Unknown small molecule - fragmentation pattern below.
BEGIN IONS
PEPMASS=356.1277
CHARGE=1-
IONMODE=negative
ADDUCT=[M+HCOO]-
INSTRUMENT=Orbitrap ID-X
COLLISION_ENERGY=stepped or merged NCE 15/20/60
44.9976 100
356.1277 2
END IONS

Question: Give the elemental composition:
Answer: C14H21N3O3S
Question: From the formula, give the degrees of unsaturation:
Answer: 6
Question: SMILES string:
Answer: COC(=O)N1CCC(CNC(=O)NCc2cccs2)CC1
